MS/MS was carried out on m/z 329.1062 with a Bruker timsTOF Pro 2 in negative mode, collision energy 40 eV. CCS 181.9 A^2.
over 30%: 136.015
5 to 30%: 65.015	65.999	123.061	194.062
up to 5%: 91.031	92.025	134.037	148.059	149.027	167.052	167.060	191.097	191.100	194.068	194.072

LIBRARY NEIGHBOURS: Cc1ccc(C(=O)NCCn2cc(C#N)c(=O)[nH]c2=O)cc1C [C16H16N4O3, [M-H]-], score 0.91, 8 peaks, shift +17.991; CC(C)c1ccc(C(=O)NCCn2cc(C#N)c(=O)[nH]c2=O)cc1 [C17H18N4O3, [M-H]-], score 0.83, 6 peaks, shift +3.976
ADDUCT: [M-H]-
NEUTRAL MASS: 330.1128
FORMULA: C16H15FN4O3
FRAGMENTS: 136.015 C5H2N3O2-, 123.061 C8H8F-, 92.025 C4H2N3-
SMILES: Cc1cc(C(=O)NCCn2cc(C#N)c(=O)[nH]c2=O)cc(C)c1F
